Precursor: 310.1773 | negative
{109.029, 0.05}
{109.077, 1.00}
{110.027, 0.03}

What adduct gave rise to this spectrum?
[M+HCOO]-
What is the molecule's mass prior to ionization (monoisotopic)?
265.1790
Possible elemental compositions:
C14H23N3O2 (+0.3 ppm), C11H24FN3O3 (-4.0 ppm), C13H28ClNO2 (-6.6 ppm); 8 CHNOPSFCl formulas within 10 ppm
State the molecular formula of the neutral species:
C14H23N3O2
Formula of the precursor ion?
C15H24N3O4-
Product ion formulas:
109.077 C6H9N2-; 109.029 C6H5O2-
Detected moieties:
amide, imidazole
Annotation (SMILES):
CC(C)c1nccn1CCC(=O)NC1CCCOC1
MS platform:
Bruker timsTOF Pro 2
Which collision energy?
40 eV
CCS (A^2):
177.9
